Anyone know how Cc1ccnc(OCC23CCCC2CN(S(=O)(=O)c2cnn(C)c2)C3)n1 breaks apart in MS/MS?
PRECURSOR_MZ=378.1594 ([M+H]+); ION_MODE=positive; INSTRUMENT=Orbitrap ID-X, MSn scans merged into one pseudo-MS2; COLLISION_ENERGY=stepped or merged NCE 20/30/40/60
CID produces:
42.034	9
56.049	3
68.049	25
94.029	5
95.085	3
97.039	11
109.051	5
111.055	100
145.006	68
174.033	3
268.111	61
378.159	11
